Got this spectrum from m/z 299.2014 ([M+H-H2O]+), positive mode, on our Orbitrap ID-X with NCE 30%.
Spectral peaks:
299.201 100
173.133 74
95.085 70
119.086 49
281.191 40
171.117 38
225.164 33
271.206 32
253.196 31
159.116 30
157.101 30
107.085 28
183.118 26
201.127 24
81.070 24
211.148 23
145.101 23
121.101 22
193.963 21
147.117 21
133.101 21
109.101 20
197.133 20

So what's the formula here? C20H28O3. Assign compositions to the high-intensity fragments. 281.191 C20H25O+, 271.206 C19H27O+, 253.196 C19H25+, 225.164 C17H21+, 211.148 C16H19+, 197.133 C15H17+. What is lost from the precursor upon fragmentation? H2O (water) to 281.191; CO (carbon monoxide) to 271.206. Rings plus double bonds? 7. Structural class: Organooxygen compounds / Alcohols and polyols. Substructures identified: ketone; alcohol; epoxide. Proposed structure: C=C1C2=CC(O)C(C)C1(C)CCC(C)=CCCC1(C)OC1C2=O. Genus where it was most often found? Phoma.
